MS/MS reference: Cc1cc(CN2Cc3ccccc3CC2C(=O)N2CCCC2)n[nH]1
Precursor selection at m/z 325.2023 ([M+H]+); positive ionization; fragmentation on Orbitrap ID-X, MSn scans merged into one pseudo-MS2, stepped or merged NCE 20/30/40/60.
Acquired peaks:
# dominant (> 30 %)
226.1340, 95.0603, 130.0651
# intermediate (5–30 %)
132.0807, 113.0708, 72.0805, 209.1074, 103.0542, 325.2028, 131.0729, 97.0760
# minor (≤ 5 %)
110.0963
